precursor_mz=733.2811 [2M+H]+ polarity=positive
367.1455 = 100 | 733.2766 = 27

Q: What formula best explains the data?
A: C16H22N4O4S
Q: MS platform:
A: Bruker timsTOF Pro 2
Q: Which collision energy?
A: 20 eV
Q: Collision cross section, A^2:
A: 247.3
